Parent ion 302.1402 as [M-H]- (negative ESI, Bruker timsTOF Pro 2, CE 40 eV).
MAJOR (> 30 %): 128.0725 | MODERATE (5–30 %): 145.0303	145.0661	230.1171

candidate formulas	C17H21NO4 (+1.4 ppm), C10H18F5N5 (-2.5 ppm), C17H22ClN3 (-9.1 ppm); 23 CHNOPSFCl formulas within 10 ppm
formula	C17H21NO4
fragments	145.0661 C10H9O-, 145.0303 C9H5O2-, 128.0725 C6H10NO2-
smiles	O=C(O)C1CCCCN1C(=O)CC1CCOc2ccccc21
